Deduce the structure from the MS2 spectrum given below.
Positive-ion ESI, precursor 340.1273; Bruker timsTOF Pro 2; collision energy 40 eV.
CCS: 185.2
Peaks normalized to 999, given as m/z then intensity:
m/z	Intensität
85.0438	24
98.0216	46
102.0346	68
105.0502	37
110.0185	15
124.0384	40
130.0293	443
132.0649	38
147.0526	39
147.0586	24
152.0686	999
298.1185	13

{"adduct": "[M+H]+", "formula": "C16H16F3N3O2", "name": "N-[1-acetyl-6-(trifluoromethyl)piperidin-3-yl]-3-cyanobenzamide", "smiles": "CC(=O)N1CC(NC(=O)c2cccc(C#N)c2)CCC1C(F)(F)F"}
